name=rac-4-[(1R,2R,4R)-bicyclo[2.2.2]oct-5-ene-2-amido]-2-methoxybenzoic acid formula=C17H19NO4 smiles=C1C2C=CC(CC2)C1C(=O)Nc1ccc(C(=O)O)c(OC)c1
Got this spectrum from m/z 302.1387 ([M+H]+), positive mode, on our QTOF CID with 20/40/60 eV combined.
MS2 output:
mzs = [284.129,150.055,79.055,302.139,107.086,107.037,77.039,204.066]
intensities = [100,95,28,18,11,9,8,6]
ann = ["C17H18NO3+","C8H8NO2+","C6H7+","C17H20NO4+","C8H11+","C6H5NO+","C6H5+","C11H10NO3+"]
CCS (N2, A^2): 175.9
